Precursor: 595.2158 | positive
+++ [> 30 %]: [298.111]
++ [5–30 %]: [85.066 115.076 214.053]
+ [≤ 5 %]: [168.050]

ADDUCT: [2M+H]+
FORMULA: C14H19NO4S
SMILES: CS(=O)c1cccc(NC(=O)COCC2CCCO2)c1
INSTRUMENT: Bruker timsTOF Pro 2
COLLISION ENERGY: 20/40/60 eV combined
CCS: 236.6
